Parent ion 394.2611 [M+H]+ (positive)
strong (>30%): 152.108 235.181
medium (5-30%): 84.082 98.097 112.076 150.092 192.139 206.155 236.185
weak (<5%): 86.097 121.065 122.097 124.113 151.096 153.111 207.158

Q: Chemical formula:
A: C23H31N5O
Q: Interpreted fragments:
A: 235.181 C14H23N2O+; 152.108 C9H14NO+; 150.092 C9H12NO+
Q: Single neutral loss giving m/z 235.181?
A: C9H9N3
Q: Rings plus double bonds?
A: 11
Q: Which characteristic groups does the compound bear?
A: amide; tertiary amine; benzene ring; piperidine
Q: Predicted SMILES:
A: Cn1c(CN2CCC3(CC2)CC3C(=O)N2CCCCC2)nnc1-c1ccccc1
Q: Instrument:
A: Bruker timsTOF Pro 2
Q: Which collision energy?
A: 40 eV
Q: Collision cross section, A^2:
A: 202.6
